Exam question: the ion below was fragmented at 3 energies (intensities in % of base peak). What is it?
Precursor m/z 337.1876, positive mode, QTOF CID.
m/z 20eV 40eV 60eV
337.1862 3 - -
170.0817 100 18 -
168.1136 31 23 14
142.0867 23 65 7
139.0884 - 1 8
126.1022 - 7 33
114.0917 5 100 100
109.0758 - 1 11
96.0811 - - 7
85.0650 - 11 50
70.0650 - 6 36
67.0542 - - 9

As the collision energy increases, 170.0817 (C8H12NO3+) gives way to 114.0917 (C6H12NO+) as the dominant ion.
- Which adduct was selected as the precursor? [M+H]+
- Base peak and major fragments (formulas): 170.0817 C8H12NO3+; 168.1136 C8H14N3O+; 142.0867 C7H12NO2+; 126.1022 C6H12N3+; 114.0917 C6H12NO+; 109.0758 C6H9N2+; 85.0650 C5H9O+; 70.0650 C4H8N+
- Which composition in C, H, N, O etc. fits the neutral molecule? C16H24N4O4
- SMILES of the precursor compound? Cc1nc(C2CCCN(C(=O)CN3CCCCC(O)C3=O)C2)no1
